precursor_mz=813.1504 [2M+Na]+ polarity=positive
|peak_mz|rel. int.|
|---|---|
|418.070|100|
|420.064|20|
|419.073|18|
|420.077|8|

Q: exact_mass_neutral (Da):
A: 395.0803
Q: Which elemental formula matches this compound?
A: C18H19Cl2N3O3
Q: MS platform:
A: Bruker timsTOF Pro 2
Q: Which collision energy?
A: 20 eV
Q: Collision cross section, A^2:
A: 271.6
